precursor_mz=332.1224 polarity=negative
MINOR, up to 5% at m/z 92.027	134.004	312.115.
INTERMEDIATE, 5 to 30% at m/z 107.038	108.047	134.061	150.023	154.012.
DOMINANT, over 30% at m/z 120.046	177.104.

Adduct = [M-H]-
Neutral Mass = 333.1289
Formula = C17H17F2N3O2
Smiles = O=C(Nc1ccc(F)cc1F)N1CCN(c2cccc(O)c2)CC1
Instrument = Bruker timsTOF Pro 2
Collision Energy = 40 eV
Ccs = 181.9
